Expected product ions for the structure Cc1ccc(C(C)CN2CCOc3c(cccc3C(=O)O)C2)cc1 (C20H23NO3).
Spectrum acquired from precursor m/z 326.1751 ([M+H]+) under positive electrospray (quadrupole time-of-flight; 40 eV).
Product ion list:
1) 79.055 <3>
2) 103.055 <2>
3) 105.071 <100>
4) 133.029 <8>
5) 133.102 <9>
